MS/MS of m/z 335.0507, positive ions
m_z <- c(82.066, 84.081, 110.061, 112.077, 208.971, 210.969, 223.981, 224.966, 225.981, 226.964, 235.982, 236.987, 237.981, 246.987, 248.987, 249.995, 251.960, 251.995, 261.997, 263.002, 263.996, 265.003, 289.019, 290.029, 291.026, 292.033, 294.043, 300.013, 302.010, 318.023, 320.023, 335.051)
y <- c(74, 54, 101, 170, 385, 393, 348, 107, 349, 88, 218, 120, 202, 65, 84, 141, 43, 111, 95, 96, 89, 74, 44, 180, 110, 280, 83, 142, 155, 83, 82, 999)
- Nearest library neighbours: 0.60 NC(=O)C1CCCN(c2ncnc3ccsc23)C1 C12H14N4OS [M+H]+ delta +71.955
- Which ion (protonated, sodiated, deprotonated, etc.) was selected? [M+H]+
- What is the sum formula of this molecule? C14H15BrN4O
- What's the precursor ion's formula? C14H16BrN4O+
- Which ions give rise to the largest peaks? 300.013 C14H11BrN3+; 291.026 C12H12BrN4+; 290.029 C13H13BrN3+; 235.982 C9H7BrN3+; 223.981 C8H7BrN3+; 208.971 C8H6BrN2+; 112.077 C6H10NO+; 110.061 C6H8NO+
- SMILES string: NC(=O)C1CCCN(c2ccnc3cc(Br)cnc23)C1
- Instrument: Bruker timsTOF Pro 2
- Collision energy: 40 eV
- CCS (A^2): 164.7
